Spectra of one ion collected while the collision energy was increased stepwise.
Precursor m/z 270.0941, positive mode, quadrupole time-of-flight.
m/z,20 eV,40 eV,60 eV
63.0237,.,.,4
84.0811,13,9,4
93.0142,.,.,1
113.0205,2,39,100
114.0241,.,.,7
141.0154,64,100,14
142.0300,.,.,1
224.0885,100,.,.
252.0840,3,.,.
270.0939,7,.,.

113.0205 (C6H3F2+) becomes the base peak at high energy, while 224.0885 (C12H12F2NO+) holds that role at low energy.
- Precursor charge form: [M+H]+
- Exercise: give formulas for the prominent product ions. 224.0885 C12H12F2NO+; 141.0154 C7H3F2O+; 113.0205 C6H3F2+; 84.0811 C5H10N+
- what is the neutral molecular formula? C13H13F2NO3
- Structure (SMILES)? C1CCC(C(=O)O)N(C(=O)c2cc(F)cc(F)c2)C1
